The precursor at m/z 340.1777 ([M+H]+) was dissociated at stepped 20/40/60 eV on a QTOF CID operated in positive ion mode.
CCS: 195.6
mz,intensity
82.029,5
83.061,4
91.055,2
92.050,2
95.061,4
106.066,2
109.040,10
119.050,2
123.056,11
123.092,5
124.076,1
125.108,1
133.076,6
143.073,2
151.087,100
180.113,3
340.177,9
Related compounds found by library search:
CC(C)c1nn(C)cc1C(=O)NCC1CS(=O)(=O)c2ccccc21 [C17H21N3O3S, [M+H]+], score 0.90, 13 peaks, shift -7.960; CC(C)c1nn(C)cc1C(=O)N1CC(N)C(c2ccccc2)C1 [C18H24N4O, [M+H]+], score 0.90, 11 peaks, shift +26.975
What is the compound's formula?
C18H21N5O2
Annotated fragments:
151.087 C8H11N2O+; 133.076 C8H9N2+; 123.092 C7H11N2+; 123.056 C6H7N2O+; 109.040 C5H5N2O+; 83.061 C4H7N2+
Name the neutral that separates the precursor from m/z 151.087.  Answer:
C10H11N3O
Structure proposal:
Cc1ccccc1-c1nc(CNC(=O)c2cn(C)nc2C(C)C)no1
Proposed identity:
1-methyl-N-{[5-(2-methylphenyl)-1,2,4-oxadiazol-3-yl]methyl}-3-(propan-2-yl)-1H-pyrazole-4-carboxamide
